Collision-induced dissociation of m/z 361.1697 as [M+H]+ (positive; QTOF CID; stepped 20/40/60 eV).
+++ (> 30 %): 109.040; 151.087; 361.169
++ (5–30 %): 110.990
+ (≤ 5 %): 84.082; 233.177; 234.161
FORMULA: C18H24N4O2S
SMILES: Cc1cc(C(=O)N2CCC(NC(=O)c3ccsc3)CC2)nn1C(C)C
